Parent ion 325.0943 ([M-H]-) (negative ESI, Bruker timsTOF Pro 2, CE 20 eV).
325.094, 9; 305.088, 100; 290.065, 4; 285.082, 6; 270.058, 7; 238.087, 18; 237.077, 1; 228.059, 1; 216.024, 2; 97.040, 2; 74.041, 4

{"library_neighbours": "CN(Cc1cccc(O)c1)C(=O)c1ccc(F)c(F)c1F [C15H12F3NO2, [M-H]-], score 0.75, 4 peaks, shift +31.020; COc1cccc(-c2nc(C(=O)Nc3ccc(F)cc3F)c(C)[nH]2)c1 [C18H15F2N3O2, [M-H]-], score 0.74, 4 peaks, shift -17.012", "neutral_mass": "326.1013", "candidate_formulas": "C14H16F2N4OS (+0.9 ppm), C17H10N8 (-3.9 ppm), C14H11FN8O (-7.4 ppm); 64 CHNOPSFCl formulas within 10 ppm", "formula": "C14H16F2N4OS", "groups": "urea, thioether, benzene ring, pyrazole", "smiles": "CSc1cnn(-c2ccccc2)c1NC(=O)N(C)CC(F)F"}
